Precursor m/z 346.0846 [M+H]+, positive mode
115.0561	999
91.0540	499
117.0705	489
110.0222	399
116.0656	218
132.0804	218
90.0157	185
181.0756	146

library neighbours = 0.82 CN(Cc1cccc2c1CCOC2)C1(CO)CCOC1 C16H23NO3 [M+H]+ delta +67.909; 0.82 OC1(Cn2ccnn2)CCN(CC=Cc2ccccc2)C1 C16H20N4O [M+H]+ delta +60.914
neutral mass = 345.0759
formula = C14H14F3N3O2S
rdbe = 8
groups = sulfonamide; benzene ring; pyrazole; trifluoromethyl
smiles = O=S(=O)(NCC1Cc2ccccc21)c1cnn(CC(F)(F)F)c1
name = N-({bicyclo[4.2.0]octa-1,3,5-trien-7-yl}methyl)-1-(2,2,2-trifluoroethyl)-1H-pyrazole-4-sulfonamide
instrument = Bruker timsTOF Pro 2
collision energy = 60 eV
ccs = 251.1
